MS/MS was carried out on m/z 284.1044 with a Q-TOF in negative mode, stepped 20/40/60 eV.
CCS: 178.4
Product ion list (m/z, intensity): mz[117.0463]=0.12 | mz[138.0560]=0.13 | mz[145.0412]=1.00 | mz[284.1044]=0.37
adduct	[M-H]-
formula	C15H15N3O3
smiles	o1c(CC)ccc1C(=O)NCc1ccc2[nH]c(=O)[nH]c2c1
